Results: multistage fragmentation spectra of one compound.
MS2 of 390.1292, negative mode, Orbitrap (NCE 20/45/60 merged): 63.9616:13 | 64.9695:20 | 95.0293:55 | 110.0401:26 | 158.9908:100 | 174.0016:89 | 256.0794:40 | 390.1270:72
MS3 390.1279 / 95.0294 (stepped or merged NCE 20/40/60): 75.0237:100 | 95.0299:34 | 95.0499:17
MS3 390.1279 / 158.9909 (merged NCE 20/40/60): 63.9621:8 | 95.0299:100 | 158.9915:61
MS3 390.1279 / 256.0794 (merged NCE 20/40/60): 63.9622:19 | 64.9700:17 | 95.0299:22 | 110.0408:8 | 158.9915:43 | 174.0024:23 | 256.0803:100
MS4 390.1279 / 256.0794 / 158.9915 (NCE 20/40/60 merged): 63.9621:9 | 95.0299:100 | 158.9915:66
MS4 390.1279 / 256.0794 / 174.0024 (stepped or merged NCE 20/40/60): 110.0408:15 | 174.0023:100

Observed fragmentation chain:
C19H21FN3O3S-, minus C13H17N3O3S gives C6H4F-
Question: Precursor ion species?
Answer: [M-H]-
Question: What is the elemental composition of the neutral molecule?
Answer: C19H22FN3O3S
Question: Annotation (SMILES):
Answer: O=C(CC1CCCCN1S(=O)(=O)c1ccc(F)cc1)NCc1cccnc1
